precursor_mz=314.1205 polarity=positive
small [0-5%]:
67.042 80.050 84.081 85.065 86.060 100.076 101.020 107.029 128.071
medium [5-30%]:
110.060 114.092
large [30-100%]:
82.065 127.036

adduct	[M+H]+
neutral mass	313.1126
formula	C15H17F2NO4
precursor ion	C15H18F2NO4+
fragments	127.036 C7H5F2+; 114.092 C6H12NO+; 82.065 C5H8N+
smiles	COCC1(C(=O)O)CCCN1C(=O)Cc1c(F)cccc1F
instrument	Bruker timsTOF Pro 2
collision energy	60 eV
ccs	162.7
